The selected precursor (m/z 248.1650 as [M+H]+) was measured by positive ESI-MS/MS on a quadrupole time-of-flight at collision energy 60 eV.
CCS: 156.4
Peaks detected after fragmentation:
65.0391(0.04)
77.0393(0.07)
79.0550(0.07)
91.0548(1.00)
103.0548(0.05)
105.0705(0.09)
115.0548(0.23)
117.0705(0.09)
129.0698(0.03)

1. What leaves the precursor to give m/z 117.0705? C6H13NO2
2. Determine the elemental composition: C15H21NO2
3. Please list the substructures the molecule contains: carboxylic acid; tertiary amine; benzene ring; piperidine
4. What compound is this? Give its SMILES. CC(C(=O)O)N1CCCC(C)(c2ccccc2)C1
5. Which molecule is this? 2-(3-methyl-3-phenylpiperidin-1-yl)propanoic acid
